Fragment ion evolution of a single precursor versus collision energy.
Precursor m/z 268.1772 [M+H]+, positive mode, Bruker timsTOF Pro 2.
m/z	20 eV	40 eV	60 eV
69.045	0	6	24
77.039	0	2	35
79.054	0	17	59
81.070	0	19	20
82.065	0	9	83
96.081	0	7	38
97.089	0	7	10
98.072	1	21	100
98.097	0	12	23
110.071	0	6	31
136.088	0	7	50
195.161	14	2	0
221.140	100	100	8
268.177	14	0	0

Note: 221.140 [C11H17N4O+] is the top peak at low CE, replaced by 98.072 [C4H8N3+] once the energy is high.
Q: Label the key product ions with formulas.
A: 221.140 C11H17N4O+, 195.161 C10H19N4+, 136.088 C7H10N3+, 110.071 C5H8N3+, 98.097 C6H12N+, 98.072 C4H8N3+, 96.081 C6H10N+, 82.065 C5H8N+
Q: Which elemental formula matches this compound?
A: C12H21N5O2
Q: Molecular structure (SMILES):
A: CONC(=O)N1CCCC(Cn2nc(C)nc2C)C1
Q: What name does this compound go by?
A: 3-[(3,5-dimethyl-1H-1,2,4-triazol-1-yl)methyl]-N-methoxypiperidine-1-carboxamide
